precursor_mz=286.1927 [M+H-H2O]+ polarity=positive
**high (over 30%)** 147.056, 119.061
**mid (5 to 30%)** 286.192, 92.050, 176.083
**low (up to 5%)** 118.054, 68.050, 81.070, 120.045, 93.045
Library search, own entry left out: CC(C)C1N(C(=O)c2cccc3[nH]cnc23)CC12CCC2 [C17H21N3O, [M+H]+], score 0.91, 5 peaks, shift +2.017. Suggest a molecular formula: C17H25N3O2. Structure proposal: CC(C)(CNC(=O)c1cnc(C2CC2)nc1)C1(O)CCCC1. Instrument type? Bruker timsTOF Pro 2. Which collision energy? stepped 20/40/60 eV. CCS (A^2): 172.8.
